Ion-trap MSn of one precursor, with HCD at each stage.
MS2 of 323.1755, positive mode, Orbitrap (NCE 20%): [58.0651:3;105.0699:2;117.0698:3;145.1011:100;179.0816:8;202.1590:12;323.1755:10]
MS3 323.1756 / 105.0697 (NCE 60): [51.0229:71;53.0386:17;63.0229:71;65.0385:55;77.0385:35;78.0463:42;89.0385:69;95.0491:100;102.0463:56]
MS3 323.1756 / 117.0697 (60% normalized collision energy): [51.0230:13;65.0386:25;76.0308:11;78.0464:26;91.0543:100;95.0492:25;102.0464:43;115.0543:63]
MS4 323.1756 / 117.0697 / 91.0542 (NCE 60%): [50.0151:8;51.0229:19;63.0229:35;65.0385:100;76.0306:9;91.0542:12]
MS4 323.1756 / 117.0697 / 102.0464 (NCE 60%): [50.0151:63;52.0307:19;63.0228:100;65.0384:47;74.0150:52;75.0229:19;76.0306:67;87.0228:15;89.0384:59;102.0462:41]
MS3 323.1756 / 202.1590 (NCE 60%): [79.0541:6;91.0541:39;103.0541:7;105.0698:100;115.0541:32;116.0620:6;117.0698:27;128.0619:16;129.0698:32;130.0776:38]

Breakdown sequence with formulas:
C20H23N2O2+, minus C12H14N2O2 gives C8H9+
C20H23N2O2+, minus C11H14N2O2 gives C9H9+, minus C2H2 gives C7H7+
C20H23N2O2+, minus C11H14N2O2 gives C9H9+, minus CH3 gives C8H6+
C20H23N2O2+, minus C6H3NO2 gives C14H20N+
Adduct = [M+H]+
Formula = C20H22N2O2
Smiles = Cc1ccccc1C1CC(N(C(=O)c2ncccc2O)C2CC2)C1
